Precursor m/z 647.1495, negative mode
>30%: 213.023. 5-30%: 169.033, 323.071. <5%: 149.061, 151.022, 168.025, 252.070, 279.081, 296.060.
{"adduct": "[2M-H]-", "formula": "C14H16N2O5S", "smiles": "C(C)c1ccc(S(=O)(=O)Nc2cnoc2CC)cc1C(=O)O", "name": "2-ethyl-5-[(5-ethyl-1,2-oxazol-4-yl)sulfamoyl]benzoic acid", "instrument": "Bruker timsTOF Pro 2", "collision_energy": "40 eV", "ccs": "234.7"}
